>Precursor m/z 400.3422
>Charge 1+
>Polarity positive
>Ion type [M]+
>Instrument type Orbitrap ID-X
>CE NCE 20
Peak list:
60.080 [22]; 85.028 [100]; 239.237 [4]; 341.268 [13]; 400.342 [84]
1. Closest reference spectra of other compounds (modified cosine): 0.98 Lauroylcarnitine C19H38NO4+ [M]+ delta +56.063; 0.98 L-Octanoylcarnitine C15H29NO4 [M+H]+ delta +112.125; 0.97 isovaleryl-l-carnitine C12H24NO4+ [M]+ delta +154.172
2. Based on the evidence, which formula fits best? C23H46NO4+
3. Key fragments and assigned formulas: 341.268 C20H37O4+; 239.237 C16H31O+; 85.028 C4H5O2+; 60.080 C3H10N+
4. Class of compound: Fatty Acyls / Fatty acid esters
5. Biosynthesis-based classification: Fatty acids > Fatty esters
6. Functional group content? carboxylic acid, ester, quaternary ammonium, long alkyl chain
7. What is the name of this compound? L-Palmitoylcarnitine
8. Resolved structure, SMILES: C[N+](C)(C)CC(CC(=O)O)OC(=O)CCCCCCCCCCCCCCC
9. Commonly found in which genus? Homo
